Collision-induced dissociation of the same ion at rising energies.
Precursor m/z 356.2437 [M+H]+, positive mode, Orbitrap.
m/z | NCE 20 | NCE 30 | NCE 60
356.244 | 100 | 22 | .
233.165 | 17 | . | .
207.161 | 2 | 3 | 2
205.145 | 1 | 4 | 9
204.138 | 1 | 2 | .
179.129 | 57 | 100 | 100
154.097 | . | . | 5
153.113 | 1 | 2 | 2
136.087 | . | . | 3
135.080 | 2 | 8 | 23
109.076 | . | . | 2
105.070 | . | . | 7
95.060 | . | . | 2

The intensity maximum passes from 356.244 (C20H30N5O+) at low energy to 179.129 (C9H15N4+) at high energy.
{"fragments": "179.129 C9H15N4+; 135.080 C9H11O+", "formula": "C20H29N5O", "smiles": "COc1ccc(CCN2CCN(c3nc(C)cc(N(C)C)n3)CC2)cc1"}
